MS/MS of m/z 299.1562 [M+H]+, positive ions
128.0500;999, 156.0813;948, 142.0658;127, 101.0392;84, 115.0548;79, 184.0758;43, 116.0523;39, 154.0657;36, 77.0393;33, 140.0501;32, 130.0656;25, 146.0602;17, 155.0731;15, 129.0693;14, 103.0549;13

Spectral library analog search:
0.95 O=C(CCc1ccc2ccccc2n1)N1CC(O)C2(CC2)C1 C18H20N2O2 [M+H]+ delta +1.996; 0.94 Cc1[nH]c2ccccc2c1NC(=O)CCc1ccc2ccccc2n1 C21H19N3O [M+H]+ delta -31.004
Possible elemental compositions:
C18H19FN2O (+2.6 ppm), C11H27N2O3PS (+3.1 ppm), C8H17F3N8O (+4.0 ppm), C13H28ClO3P (+8.3 ppm), C15H23FN2OS (-8.7 ppm); 27 CHNOPSFCl formulas within 10 ppm
Which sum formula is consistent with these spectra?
C18H19FN2O
Which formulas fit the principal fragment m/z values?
156.0813 C11H10N+; 142.0658 C7H9FNO+; 128.0500 C9H6N+
Single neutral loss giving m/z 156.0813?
C7H10FNO
RDBE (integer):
10
Structural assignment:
C12CN(C(=O)CCc3ccc4ccccc4n3)CC1C2CF
Which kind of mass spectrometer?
Bruker timsTOF Pro 2
Collision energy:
60 eV
